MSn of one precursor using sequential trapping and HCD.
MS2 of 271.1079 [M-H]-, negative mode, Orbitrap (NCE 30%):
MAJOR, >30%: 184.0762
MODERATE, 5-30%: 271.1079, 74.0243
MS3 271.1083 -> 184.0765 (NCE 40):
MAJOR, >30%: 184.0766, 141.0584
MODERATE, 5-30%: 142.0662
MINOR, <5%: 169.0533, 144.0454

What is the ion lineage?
C15H15N2O3- -(C3H5NO2)-> C12H10NO-
{"formula": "C15H16N2O3", "smiles": "CC(=O)c1ccc2cc(NCC(N)C(=O)O)ccc2c1", "name": "L-ANAP"}
